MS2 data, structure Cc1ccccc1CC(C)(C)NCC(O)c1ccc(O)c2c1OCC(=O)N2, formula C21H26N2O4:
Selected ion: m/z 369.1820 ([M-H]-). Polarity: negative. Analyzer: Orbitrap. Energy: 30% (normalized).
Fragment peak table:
135.0328/2 C7H5NO2-
162.0435/15 C8H6N2O2-
177.0432/3 C9H7NO3-
190.0508/6 C10H8NO3-
204.0538/12 C10H8N2O3-
204.0901/8 C11H12N2O2-
246.1004/12 C13H14N2O3-
309.1599/3 C19H21N2O2-
351.1698/100 C21H23N2O3-
369.1806/17 C21H25N2O4-
